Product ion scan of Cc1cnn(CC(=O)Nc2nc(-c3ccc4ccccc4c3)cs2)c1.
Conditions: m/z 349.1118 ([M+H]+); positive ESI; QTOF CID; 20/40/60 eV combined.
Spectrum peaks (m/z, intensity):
# strong, over 30%
227.065	349.112
# medium, 5 to 30%
95.061	123.056	141.071	152.063	184.034	185.043	212.053	239.064	267.059
# weak, up to 5%
167.074	200.053
Collision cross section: 187.2
